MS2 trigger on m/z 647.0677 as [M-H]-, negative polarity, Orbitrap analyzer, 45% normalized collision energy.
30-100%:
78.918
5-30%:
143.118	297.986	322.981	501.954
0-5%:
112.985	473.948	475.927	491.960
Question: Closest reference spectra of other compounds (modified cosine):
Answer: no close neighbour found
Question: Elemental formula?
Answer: C31H30Br2N4O2
Question: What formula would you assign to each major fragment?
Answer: 501.954 C24H14Br2N3-; 297.986 C15H9BrNO-; 78.918 Br-
Question: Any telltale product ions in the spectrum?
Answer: 78.918 = bromide
Question: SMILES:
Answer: CCN(CC)CCC(=O)N1N=C(c2c(-c3ccccc3)c3cc(Br)ccc3[nH]c2=O)CC1c1ccc(Br)cc1
